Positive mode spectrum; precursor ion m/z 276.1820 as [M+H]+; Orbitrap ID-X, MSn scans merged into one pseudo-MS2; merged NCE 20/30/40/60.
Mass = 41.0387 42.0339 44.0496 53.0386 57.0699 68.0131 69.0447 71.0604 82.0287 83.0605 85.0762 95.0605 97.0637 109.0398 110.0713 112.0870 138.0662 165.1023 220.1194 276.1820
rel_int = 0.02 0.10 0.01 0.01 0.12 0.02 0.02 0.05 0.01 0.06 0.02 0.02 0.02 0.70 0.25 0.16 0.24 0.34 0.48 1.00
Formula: C14H21N5O. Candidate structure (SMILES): Cc1c(C(=O)N(C)c2cnn(C)c2)cnn1CC(C)C.
